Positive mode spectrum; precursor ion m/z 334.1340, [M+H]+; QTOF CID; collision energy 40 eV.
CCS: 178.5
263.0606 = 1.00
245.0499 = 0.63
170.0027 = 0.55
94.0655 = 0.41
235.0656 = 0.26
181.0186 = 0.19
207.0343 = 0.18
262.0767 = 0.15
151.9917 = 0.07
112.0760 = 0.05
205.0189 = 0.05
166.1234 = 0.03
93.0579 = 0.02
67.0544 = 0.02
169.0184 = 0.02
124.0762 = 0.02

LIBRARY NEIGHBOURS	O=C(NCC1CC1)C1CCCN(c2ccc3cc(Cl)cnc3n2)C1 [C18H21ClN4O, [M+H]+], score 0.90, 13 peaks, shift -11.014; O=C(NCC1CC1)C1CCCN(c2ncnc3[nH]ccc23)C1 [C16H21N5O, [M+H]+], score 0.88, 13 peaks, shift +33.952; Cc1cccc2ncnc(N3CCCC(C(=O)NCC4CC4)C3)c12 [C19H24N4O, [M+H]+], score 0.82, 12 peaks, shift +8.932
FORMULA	C15H19N5O2S
FRAGMENTS	263.0606 C11H11N4O2S+, 245.0499 C11H9N4OS+, 94.0655 C6H8N+
GROUPS	amide, piperidine
SMILES	O=C(NCC1CC1)C1CCCN(c2nnc(-c3ccon3)s2)C1
